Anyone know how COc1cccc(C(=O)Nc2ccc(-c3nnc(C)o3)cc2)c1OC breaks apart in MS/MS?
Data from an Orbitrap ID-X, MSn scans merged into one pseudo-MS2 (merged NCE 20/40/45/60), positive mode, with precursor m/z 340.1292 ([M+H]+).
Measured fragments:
S (30-100%): 122.0361 165.0546 340.1291. M (5-30%): 77.0385 92.0256 95.0490 120.0443 121.0283.
